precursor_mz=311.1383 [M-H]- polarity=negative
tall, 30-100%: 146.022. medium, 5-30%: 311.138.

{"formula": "C16H19F3N2O", "fragments": "146.022 C6H3F3N-", "smiles": "O=C(NCCC1CC2CCC1C2)c1cccnc1C(F)(F)F", "name": "N-(2-{bicyclo[2.2.1]heptan-2-yl}ethyl)-2-(trifluoromethyl)pyridine-3-carboxamide", "instrument": "Bruker timsTOF Pro 2", "collision_energy": "stepped 20/40/60 eV", "ccs": "172.5"}
